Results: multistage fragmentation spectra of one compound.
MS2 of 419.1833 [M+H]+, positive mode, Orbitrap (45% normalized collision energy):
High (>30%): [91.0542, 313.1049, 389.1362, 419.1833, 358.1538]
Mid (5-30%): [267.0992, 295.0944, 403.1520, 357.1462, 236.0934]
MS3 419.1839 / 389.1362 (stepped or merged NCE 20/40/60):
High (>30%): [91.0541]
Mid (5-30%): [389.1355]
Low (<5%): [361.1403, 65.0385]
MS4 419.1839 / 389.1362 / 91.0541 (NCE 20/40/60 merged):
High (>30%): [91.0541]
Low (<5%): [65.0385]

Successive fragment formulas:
C22H23N6O3+, minus C2H6 gives C20H17N6O3+, minus C13H10N6O3 gives C7H7+
formula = C22H22N6O3
smiles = COc1cc(Nc2nc(NCc3ccccc3)c3nccnc3n2)cc(OC)c1OC
